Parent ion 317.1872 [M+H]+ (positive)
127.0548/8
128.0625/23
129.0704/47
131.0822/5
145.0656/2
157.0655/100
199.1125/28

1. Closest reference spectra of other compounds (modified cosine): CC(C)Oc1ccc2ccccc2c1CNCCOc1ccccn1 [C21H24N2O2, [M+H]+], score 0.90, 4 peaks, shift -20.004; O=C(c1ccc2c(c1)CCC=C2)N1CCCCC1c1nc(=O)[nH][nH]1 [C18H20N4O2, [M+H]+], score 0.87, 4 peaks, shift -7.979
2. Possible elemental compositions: C12H26F2N2O5 (-3.3 ppm), C18H24N2O3 (+3.9 ppm), C8H22F2N8O3 (+5.2 ppm), C23H24O (-8.8 ppm), C18H27ClF2 (+9.5 ppm); 26 CHNOPSFCl formulas within 10 ppm
3. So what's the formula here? C18H24N2O3
4. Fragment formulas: 199.1125 C14H15O+; 157.0655 C11H9O+; 131.0822 C5H11N2O2+; 129.0704 C10H9+; 128.0625 C10H8+; 127.0548 C10H7+
5. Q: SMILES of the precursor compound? CC(O)CNC(=O)NCc1c(OC(C)C)ccc2ccccc12
6. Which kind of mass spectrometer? Bruker timsTOF Pro 2
7. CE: 20/40/60 eV combined
8. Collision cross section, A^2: 175.1
